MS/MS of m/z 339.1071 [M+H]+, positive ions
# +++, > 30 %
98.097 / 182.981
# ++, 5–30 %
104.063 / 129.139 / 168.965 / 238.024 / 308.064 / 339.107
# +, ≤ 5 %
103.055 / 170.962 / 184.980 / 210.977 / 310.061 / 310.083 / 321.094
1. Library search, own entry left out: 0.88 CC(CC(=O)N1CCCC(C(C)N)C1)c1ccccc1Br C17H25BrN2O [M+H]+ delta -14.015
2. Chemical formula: C16H23BrN2O
3. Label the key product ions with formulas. 308.064 C15H19BrNO+; 238.024 C11H13BrN+; 182.981 C8H8Br+; 168.965 C7H6Br+; 129.139 C7H17N2+; 104.063 C8H8+; 103.055 C8H7+; 98.097 C6H12N+
4. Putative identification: 3-(2-bromophenyl)-1-{3-[(methylamino)methyl]piperidin-1-yl}propan-1-one
5. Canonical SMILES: CNCC1CCCN(C(=O)CCc2ccccc2Br)C1
6. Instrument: Bruker timsTOF Pro 2
7. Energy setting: 40 eV
8. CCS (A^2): 163.6
